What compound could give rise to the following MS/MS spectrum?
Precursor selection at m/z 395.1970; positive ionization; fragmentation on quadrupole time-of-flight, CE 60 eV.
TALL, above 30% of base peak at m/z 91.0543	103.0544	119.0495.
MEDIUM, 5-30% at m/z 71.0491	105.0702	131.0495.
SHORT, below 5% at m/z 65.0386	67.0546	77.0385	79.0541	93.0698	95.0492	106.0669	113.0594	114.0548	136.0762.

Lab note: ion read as [M+H]+, so M = 395.1970 - 1.0073 = 394.1897 Da.
The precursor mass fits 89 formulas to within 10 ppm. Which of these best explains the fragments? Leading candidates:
C16H26N8O2S -0.6 ppm, 98%
C23H26N2O4 +1.2 ppm, 98%
C20H27FN2O5 -1.7 ppm, 99%
C17H27N6O3P +3.8 ppm, 99%
While C23H26N2O4 and C20H27FN2O5 explain an equal share of the peaks, the assignment goes to C23H26N2O4 (+1.2 ppm, RDBE 12).
Annotated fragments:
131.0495 C9H7O+, loss of C14H20N2O3
119.0495 C8H7O+, loss of C15H20N2O3
103.0544 C8H7+, loss of C15H20N2O4
91.0543 C7H7+, loss of C16H20N2O4; benzyl/tropylium
71.0491 C4H7O+, loss of C19H20N2O3
Compound: Cc1ccc(C(=O)NC(CC(=O)NC2(CC(=O)O)CCC2)c2ccccc2)cc1; Formula: C23H26N2O4
